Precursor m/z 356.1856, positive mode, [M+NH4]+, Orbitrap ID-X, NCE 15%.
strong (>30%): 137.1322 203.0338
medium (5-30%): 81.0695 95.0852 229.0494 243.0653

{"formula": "C21H22O4", "precursor_ion": "C21H26NO4+", "smiles": "CC(C)=CCCC(C)=CCOc1c2occc2cc2ccc(=O)oc12", "name": "8-geranyloxypsoralen", "main_family": "Apiaceae"}
